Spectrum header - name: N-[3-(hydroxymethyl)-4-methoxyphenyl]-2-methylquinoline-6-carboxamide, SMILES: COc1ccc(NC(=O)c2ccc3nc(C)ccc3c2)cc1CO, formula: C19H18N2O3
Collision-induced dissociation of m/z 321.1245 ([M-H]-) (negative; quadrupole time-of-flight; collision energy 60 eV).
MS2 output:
**low abundance** 118.0281 [C7H4NO-] / 288.0952 / 305.0921 [C18H13N2O3-]
**less abundant** 78.0356 / 142.0663 [C10H8N-]
**abundant** 106.0300 [C6H4NO-] / 134.0251 [C7H4NO2-] / 162.0198 [C8H4NO3-]
